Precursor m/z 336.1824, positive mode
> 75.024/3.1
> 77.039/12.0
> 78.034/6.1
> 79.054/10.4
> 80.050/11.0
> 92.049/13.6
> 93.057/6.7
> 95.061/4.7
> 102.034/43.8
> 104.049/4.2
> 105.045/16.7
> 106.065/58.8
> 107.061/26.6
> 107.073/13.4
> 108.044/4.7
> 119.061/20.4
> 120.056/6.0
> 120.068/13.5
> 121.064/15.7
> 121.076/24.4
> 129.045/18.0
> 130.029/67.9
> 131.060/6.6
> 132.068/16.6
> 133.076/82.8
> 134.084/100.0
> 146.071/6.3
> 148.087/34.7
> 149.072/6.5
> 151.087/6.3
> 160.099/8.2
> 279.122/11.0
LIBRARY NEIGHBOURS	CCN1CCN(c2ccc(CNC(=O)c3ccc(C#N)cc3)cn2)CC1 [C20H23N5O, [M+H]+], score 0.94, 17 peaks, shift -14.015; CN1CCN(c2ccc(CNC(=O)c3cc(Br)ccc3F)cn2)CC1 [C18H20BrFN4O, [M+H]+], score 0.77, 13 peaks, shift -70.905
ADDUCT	[M+H]+
FORMULA	C19H21N5O
SMILES	c1cc(N2CCN(C)CC2)ncc1CNC(=O)c1ccc(C#N)cc1
INSTRUMENT	Bruker timsTOF Pro 2
COLLISION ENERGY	60 eV
CCS	193.5
